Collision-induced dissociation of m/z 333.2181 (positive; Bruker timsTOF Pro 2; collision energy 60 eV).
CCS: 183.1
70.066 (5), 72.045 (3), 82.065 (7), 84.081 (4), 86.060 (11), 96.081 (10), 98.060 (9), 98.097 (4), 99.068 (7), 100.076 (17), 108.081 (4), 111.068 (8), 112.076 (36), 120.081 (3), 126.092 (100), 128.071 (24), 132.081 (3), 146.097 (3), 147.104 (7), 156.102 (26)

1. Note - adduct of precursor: [M+H]+
2. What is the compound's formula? C19H28N2O3
3. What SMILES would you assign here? Cc1cccc(C(C)C)c1NC(=O)CN1CCOC2COCCC21
